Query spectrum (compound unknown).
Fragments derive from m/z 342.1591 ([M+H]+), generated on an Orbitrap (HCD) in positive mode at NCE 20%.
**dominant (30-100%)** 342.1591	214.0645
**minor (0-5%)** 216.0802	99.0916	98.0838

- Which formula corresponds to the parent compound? C14H23N5O3S
- Give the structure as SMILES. CN1CCN(C(=O)C2c3cnn(C)c3CCN2S(C)(=O)=O)CC1
- Which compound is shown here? 1-{5-methanesulfonyl-1-methyl-1H,4H,5H,6H,7H-pyrazolo[4,3-c]pyridine-4-carbonyl}-4-methylpiperazine
